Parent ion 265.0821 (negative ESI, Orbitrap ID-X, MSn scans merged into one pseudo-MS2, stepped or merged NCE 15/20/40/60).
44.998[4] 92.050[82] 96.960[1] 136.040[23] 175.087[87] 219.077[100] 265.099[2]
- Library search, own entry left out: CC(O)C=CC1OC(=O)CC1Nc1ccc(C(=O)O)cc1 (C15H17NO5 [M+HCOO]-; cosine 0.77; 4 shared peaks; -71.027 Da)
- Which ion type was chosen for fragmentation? [M+HCOO]-
- Molecular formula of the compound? C11H12N2O3
- Interpreted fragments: 219.077 C11H11N2O3-; 175.087 C10H11N2O-; 136.040 C7H6NO2-; 92.050 C6H6N-; 44.998 CHO2-
- Which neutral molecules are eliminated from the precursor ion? CH2O2 (formic acid from the adduct) to 219.077
- Substructures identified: carboxylic acid; urea; benzene ring
- SMILES: C(=O)(Nc1ccc(C(=O)O)cc1)NC1CC1
